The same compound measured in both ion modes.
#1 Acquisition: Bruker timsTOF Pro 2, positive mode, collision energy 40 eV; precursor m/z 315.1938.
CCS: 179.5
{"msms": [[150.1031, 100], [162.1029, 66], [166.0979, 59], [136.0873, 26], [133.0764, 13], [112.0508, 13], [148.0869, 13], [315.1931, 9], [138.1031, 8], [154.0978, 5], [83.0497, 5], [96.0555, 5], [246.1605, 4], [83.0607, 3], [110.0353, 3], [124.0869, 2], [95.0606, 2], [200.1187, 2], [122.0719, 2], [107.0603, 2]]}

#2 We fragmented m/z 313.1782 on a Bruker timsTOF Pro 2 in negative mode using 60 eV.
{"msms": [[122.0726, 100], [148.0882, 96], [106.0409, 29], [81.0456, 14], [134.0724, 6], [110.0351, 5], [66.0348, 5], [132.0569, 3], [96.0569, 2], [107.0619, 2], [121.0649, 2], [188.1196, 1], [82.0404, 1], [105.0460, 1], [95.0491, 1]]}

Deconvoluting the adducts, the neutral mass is 314.1865 from 315.1938 as [M+H]+, 314.1855 from 313.1782 as [M-H]-.
Q: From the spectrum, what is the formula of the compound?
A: C16H22N6O
Q: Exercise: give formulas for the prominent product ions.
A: from the [M-H]- precursor, 148.0882 C8H10N3-; 134.0724 C7H8N3-; 122.0726 C6H8N3-; 106.0409 C5H4N3-; 81.0456 C4H5N2-
Q: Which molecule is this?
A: 2-cyclopropyl-6-methyl-N-{[(2S,3S)-2-(5-methyl-4H-1,2,4-triazol-3-yl)oxolan-3-yl]methyl}pyrimidin-4-amine
Q: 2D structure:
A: Cc1cc(NCC2CCOC2c2nnc(C)[nH]2)nc(C2CC2)n1
